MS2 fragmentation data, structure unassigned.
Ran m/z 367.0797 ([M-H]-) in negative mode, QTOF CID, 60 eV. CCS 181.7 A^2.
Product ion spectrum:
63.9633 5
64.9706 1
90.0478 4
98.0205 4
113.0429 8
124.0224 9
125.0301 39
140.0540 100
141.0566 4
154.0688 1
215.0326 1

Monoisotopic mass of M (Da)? 368.0864. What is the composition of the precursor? C16H19N2O4S2-. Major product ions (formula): 140.0540 C7H10NS-; 125.0301 C6H7NS-; 124.0224 C6H6NS-; 113.0429 C6H9S-; 63.9633 O2S-. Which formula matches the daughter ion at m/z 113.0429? C6H9S-. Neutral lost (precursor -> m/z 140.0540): C9H9NO4S. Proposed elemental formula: C16H20N2O4S2. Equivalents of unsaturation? 8. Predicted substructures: carboxylic acid; sulfonamide; benzene ring; thiazole. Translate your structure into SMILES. CC(C)(C)c1csc(CNS(=O)(=O)Cc2ccc(C(=O)O)cc2)n1. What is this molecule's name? 4-({[(4-tert-butyl-1,3-thiazol-2-yl)methyl]sulfamoyl}methyl)benzoic acid.
